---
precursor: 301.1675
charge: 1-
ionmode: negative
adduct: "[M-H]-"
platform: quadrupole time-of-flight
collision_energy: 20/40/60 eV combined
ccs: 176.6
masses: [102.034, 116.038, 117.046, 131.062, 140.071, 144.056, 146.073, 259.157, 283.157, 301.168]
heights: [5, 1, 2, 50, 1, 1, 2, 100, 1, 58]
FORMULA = C16H22N4O2
PRECURSOR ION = C16H21N4O2-
FRAGMENTS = 259.157 C14H19N4O-; 131.062 C8H7N2-; 102.034 C7H4N-
RDBE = 8
SMILES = CC(=O)NC(C(=O)NCc1nc2ccccc2n1C)C(C)C
